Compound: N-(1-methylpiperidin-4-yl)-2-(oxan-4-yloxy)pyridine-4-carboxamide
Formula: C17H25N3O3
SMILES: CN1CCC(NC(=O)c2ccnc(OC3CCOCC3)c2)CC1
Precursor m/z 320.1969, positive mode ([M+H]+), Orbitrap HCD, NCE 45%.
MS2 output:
**>30%** 98.096 [C6H12N+]
**5-30%** 55.054 [C4H7+] 70.065 [C4H8N+] 173.107 [C11H13N2+] 205.097 [C11H13N2O2+] 236.139 [C12H18N3O2+] 320.196 [C17H26N3O3+]
**<5%** 44.049 [C2H6N+] 96.080 [C6H10N+] 122.023 [C6H4NO2+] 177.065 [C9H9N2O2+] 206.081 [C11H12NO3+] 289.155 [C16H21N2O3+]
